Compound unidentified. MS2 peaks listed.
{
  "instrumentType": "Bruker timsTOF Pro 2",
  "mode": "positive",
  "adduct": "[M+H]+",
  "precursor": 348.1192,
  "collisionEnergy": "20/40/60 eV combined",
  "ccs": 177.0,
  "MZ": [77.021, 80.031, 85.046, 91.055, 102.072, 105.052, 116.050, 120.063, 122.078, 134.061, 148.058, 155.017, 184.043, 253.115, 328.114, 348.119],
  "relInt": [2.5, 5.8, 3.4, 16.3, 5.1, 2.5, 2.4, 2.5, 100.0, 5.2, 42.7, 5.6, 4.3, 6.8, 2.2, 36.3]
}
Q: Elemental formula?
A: C14H19F2N3O3S
Q: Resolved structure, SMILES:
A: CNS(=O)(=O)c1cccc(CNC(=O)N2CCCC2C(F)F)c1
Q: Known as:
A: (2S)-2-(difluoromethyl)-N-{[3-(methylsulfamoyl)phenyl]methyl}pyrrolidine-1-carboxamide
